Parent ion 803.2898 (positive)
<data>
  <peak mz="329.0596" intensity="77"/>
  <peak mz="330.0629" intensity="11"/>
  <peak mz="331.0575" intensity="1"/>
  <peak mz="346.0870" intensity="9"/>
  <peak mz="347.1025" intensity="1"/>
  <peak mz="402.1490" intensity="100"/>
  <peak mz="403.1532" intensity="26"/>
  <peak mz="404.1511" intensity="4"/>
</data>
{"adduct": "[2M+H]+", "neutral_mass": "401.1409", "formula": "C20H23N3O4S", "name": "N-tert-butyl-4-(2-oxo-1,2,3,4-tetrahydroquinoline-6-sulfonamido)benzamide", "smiles": "CC(C)(C)NC(=O)c1ccc(NS(=O)(=O)c2ccc3c(c2)CCC(=O)N3)cc1", "instrument": "Bruker timsTOF Pro 2", "collision_energy": "stepped 20/40/60 eV", "ccs": "274.7"}
